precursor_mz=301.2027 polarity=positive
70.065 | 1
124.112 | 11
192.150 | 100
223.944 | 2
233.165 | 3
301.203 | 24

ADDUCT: [M+H]+
FORMULA: C17H24N4O
SMILES: Cc1cccc(OCC2CCCN(CCn3cccn3)C2)n1
INSTRUMENT: Orbitrap ID-X
COLLISION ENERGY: 20% (normalized)
